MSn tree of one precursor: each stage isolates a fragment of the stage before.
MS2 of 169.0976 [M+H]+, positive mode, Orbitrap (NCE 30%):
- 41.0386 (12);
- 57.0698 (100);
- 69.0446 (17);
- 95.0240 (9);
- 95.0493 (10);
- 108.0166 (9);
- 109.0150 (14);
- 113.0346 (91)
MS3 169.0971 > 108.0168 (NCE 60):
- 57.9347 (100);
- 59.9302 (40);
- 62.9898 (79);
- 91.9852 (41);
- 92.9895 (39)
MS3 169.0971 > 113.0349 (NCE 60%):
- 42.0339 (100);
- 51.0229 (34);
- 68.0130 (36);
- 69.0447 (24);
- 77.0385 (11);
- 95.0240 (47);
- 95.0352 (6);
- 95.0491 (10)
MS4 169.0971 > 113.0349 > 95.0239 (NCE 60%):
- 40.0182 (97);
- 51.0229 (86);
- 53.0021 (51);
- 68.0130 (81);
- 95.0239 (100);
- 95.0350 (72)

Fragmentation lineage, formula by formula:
C8H13N2O2+ -(C4H8)-> C4H5N2O2+ -(H2O)-> C4H3N2O+
- Formula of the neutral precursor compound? C8H12N2O2
- What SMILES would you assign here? CC(C)Cn1cc(C(=O)O)cn1
